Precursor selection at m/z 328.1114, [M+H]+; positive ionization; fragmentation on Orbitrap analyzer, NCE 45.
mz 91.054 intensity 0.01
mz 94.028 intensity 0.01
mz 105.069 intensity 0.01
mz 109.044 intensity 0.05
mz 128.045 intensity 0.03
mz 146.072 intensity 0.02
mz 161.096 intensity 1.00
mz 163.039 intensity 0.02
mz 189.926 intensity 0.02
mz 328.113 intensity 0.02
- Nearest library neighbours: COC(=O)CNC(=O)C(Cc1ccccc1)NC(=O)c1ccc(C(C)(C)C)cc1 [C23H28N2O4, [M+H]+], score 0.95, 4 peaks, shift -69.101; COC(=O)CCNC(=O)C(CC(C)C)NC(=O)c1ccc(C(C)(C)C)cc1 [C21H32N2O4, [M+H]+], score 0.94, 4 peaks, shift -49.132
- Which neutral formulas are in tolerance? C17H17N3O2S (-0.1 ppm), C15H11F2N7 (-0.8 ppm), C14H18FN3O3S (-3.6 ppm); 27 CHNOPSFCl formulas within 5 ppm
- What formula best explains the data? C17H17N3O2S
- Unsaturation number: 11
- Propose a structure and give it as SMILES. o1cccc1-c1nnc(NC(=O)c2ccc(C(C)(C)C)cc2)s1
